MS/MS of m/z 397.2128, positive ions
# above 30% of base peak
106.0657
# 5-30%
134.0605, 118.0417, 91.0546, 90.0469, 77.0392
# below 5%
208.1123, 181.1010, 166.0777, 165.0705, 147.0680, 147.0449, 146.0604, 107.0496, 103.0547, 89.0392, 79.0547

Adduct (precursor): [M+H]+
Which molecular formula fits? C23H28N2O4
Top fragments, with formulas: 118.0417 C8H6O+, 106.0657 C7H8N+, 90.0469 C7H6+
Telltale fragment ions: 91.0546 = benzyl/tropylium, 77.0392 = phenyl
Best-matching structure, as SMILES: CC1CN(Cc2ccc(C(=O)NC(Cc3ccccc3)C(=O)O)cc2)CC(C)O1
Instrument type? Bruker timsTOF Pro 2
Energy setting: 60 eV
Collision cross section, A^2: 209.3
